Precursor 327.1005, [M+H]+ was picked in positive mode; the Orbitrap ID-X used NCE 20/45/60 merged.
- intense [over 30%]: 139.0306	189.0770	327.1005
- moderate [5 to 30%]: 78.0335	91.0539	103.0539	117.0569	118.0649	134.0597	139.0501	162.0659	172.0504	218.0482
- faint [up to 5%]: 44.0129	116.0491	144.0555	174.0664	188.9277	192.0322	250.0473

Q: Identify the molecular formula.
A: C17H15ClN4O
Q: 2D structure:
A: CC(NC(=O)c1ccc(-n2cccn2)nc1)c1ccc(Cl)cc1
Q: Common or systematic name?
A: N-[1-(4-chlorophenyl)ethyl]-6-(1H-pyrazol-1-yl)nicotinamide
